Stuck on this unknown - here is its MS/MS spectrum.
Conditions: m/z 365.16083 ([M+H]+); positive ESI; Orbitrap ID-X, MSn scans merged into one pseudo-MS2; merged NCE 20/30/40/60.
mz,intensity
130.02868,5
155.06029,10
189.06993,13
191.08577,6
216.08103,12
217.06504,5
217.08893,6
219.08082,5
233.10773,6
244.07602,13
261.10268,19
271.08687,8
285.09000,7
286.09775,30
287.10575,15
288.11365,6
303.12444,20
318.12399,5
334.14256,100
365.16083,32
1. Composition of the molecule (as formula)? C20H20N4O3
2. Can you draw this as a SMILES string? CON=C(N)c1ccc(-c2ccc(-c3ccc(C(N)=NOC)cc3)o2)cc1
